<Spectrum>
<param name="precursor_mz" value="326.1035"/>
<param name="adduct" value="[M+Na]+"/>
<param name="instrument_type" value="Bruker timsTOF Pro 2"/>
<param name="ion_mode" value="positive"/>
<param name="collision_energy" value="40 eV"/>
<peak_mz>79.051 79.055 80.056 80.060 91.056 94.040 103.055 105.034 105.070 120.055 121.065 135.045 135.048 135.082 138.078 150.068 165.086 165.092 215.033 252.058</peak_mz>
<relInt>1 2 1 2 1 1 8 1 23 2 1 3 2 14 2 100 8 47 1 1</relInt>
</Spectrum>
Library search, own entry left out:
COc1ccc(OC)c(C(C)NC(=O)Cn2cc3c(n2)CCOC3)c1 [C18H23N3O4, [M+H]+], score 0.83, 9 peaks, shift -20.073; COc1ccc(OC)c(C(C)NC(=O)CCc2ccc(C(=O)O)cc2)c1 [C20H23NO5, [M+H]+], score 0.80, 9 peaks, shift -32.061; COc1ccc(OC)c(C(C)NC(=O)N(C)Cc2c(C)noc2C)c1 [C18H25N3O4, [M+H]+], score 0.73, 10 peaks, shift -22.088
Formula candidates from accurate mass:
C13H21NO5S (+0.8 ppm), C12H19FN3O3P (-1.7 ppm), C13H18FNO6 (+8.1 ppm), C10H23Cl2N3O3 (+8.7 ppm); 39 CHNOPSFCl formulas within 10 ppm
Formula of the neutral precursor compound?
C13H21NO5S
Looking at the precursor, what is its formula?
C13H21NNaO5S+
What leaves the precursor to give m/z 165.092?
C3H8NNaO3S
What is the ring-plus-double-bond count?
4
Annotated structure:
COCCS(=O)(=O)NC(C)c1cc(OC)ccc1OC
